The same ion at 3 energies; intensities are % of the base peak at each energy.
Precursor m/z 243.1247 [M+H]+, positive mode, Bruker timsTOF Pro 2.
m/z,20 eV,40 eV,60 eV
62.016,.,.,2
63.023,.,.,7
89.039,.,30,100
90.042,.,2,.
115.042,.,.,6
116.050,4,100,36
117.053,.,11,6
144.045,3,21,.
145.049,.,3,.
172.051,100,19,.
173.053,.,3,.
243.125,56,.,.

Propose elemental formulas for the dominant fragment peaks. 172.051 C9H6N3O+. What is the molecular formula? C13H14N4O. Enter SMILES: O=C(NCC1CC1)c1cc(-c2ccncc2)[nH]n1.
